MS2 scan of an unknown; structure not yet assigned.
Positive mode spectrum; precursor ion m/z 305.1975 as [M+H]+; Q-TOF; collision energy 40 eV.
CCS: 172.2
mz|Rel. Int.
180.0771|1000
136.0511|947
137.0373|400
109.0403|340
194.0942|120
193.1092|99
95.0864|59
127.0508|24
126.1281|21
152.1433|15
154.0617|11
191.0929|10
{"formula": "C16H24N4O2", "groups": "amide, methoxy, tertiary amine, piperazine, pyrimidine", "smiles": "c1nc(C(=O)N2CCN(C)CC23CCCCC3)ncc1OC"}
